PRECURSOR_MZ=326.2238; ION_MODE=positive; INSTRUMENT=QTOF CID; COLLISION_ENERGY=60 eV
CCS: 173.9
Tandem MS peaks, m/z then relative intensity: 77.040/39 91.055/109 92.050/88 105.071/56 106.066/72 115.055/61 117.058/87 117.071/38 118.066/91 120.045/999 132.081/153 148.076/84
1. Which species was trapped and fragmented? [M+H]+
2. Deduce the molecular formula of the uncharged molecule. C20H27N3O
3. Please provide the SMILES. c1(C(=O)NCCc2cccc(CN(C)C)c2)cc[nH]c1C1CCC1
